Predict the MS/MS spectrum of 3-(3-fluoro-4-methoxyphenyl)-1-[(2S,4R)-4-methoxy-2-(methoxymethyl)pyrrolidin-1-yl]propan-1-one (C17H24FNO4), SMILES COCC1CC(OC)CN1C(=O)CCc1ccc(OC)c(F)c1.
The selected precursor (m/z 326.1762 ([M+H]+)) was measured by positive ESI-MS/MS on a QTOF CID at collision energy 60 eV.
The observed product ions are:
Intense: 139.056 [C8H8FO+]
Moderate: 77.039 [C6H5+]	80.050 [C5H6N+]	82.065 [C5H8N+]	96.037 [C6H5F+]	105.034 [C7H5O+]	109.045 [C7H6F+]	114.092 [C6H12NO+]
Faint: 91.054 [C7H7+]	124.032 [C7H5FO+]
